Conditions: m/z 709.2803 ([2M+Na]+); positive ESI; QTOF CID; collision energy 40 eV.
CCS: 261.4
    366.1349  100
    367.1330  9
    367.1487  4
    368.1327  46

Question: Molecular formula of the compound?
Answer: C19H22ClN3O
